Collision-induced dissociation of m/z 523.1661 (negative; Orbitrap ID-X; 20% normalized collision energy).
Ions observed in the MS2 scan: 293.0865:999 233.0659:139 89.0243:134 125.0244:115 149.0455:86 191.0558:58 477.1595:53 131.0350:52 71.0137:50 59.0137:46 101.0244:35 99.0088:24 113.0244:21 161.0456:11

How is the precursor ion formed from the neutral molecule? [M+HCOO]-. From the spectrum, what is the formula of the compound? C20H30O13. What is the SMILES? COc1cc(OC2OC(COC3OCC(O)C(O)C3O)C(O)C(O)C2O)cc(OC)c1OC.
